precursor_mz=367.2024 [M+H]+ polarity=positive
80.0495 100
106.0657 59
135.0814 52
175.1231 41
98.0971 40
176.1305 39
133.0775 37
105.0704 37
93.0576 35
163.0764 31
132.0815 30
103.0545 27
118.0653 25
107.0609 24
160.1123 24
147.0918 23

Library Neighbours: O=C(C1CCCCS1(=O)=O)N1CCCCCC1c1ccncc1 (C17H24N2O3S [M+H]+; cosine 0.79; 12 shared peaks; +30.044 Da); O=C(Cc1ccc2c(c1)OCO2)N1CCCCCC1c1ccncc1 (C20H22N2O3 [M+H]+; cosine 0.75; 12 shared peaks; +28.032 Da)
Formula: C22H26N2O3
Groups: amide; methoxy; benzene ring; pyridine
Smiles: COc1ccc2c(c1)CC(C(=O)N1CCCCCC1c1ccncc1)CO2
Name: 1-(6-methoxy-3,4-dihydro-2H-1-benzopyran-3-carbonyl)-2-(pyridin-4-yl)azepane
Instrument: Bruker timsTOF Pro 2
Collision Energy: 60 eV
Ccs: 181.8
